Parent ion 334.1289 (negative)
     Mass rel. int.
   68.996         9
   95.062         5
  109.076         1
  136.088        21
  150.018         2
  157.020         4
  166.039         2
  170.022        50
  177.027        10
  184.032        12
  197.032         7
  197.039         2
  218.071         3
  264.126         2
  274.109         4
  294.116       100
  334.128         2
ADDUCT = [M-H]-
FORMULA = C16H16F3N5
FRAGMENTS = 294.116 C16H13FN5-, 274.109 C16H12N5-, 197.032 C9H4F3N2-, 177.027 C9H3F2N2-, 170.022 C8H3F3N-, 157.020 C9H2FN2-, 136.088 C7H10N3-, 68.996 CF3-
SMILES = c1(NCc2nnc3n2CCCCC3)ccc(C(F)(F)F)c(C#N)c1
INSTRUMENT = Bruker timsTOF Pro 2
COLLISION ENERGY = 40 eV
CCS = 172.5
